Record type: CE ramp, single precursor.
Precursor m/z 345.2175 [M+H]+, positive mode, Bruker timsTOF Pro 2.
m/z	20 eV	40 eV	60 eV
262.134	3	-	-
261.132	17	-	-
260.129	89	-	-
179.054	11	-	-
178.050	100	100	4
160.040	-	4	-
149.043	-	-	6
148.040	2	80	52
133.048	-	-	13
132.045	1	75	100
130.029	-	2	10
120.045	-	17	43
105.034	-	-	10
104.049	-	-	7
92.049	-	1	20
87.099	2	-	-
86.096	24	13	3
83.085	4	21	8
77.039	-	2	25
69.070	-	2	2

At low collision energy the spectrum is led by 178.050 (C9H8NO3+); at high energy, 132.045 (C8H6NO+) takes over.
Exercise: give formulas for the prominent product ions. 260.129 C15H18NO3+; 178.050 C9H8NO3+; 148.040 C8H6NO2+; 132.045 C8H6NO+; 130.029 C8H4NO+; 120.045 C7H6NO+; 105.034 C7H5O+; 92.049 C6H6N+
Empirical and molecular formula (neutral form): C20H28N2O3
Can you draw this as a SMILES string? O=C(COC1CCCCC1)Nc1ccccc1C(=O)NC1CCCC1
